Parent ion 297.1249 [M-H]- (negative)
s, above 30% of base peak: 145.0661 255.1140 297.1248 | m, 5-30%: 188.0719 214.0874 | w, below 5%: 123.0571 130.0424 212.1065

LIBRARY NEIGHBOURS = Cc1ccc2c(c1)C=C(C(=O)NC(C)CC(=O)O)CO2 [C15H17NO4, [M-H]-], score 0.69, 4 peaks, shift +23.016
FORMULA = C17H18N2O3
FRAGMENTS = 255.1140 C15H15N2O2-, 188.0719 C11H10NO2-, 145.0661 C10H9O-, 130.0424 C9H6O-
NAME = N-[(2,4-dimethyl-1,3-oxazol-5-yl)methyl]-5-ethyl-1-benzofuran-3-carboxamide
SMILES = CCc1ccc2occ(C(=O)NCc3oc(C)nc3C)c2c1
INSTRUMENT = Bruker timsTOF Pro 2
COLLISION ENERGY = 20 eV
CCS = 177.4
